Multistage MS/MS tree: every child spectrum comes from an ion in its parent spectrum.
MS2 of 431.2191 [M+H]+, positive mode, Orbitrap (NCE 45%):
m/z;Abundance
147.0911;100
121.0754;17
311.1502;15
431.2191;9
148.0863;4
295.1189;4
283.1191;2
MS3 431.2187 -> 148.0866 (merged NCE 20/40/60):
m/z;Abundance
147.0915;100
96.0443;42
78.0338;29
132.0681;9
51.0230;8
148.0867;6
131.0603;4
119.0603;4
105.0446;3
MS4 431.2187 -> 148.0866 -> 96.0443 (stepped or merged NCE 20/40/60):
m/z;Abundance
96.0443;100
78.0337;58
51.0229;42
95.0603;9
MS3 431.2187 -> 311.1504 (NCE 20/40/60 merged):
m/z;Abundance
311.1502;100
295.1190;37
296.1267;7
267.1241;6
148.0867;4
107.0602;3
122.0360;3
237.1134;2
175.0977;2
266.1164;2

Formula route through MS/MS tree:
C24H27N6O2+ -(C16H17N3O2)-> C8H10N3+
C24H27N6O2+ -(C7H8N2)-> C17H19N4O2+
formula: C24H26N6O2
smiles: COc1ccc(-c2cc3nc(C)cc(N4CCN(c5ccccn5)CC4)n3n2)cc1OC
